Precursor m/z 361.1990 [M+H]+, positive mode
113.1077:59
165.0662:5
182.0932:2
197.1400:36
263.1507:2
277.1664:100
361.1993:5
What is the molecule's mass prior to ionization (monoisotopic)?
360.1910
Which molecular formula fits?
C17H24N6O3
SMILES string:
COc1cc(CNC(=O)N2CCN(C(C)c3nc(C)no3)CC2)ccn1
Instrument:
Bruker timsTOF Pro 2
CE:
20 eV
CCS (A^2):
180.6
